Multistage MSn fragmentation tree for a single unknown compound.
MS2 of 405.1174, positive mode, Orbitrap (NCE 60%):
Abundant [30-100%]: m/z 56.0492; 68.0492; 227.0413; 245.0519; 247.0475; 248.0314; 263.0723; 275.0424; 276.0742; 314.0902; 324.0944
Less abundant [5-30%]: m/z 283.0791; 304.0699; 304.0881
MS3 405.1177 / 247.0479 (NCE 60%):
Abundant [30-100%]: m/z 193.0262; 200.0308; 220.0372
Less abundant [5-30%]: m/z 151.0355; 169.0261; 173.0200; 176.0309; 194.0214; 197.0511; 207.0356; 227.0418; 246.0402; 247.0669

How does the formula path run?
C19H16F3N4O3+, minus C6H10N2O3 gives C13H6F3N2+
Question: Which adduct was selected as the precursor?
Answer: [M+H]+
Question: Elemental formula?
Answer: C19H15F3N4O3
Question: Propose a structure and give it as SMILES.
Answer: NC1CCN(c2nc3c(cc2F)c(=O)c(C(=O)O)cn3-c2ccc(F)cc2F)C1
Question: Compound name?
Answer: Tosufloxacin
